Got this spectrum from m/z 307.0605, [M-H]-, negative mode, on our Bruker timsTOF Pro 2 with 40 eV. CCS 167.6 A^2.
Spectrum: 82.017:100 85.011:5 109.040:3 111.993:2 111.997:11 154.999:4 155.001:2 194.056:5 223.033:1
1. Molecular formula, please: C13H13ClN4O3
2. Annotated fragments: 194.056 C8H8N3O3-; 111.997 C5H3ClN-
3. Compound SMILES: O=C(NC1COCC1Oc1cn[nH]c1)c1cncc(Cl)c1
